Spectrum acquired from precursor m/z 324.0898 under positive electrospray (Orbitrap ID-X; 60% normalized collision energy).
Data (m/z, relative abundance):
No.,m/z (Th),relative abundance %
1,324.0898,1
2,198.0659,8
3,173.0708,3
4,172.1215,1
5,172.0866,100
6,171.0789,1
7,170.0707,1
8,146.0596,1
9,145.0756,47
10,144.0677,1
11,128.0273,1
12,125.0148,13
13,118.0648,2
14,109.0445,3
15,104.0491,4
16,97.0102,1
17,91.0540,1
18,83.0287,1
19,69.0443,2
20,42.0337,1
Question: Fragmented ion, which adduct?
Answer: [M+H]+
Question: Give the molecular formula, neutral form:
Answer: C18H14ClN3O
Question: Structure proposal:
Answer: O=C(Cc1ccc(Cl)cc1)Nc1cnc(-c2ccccc2)nc1
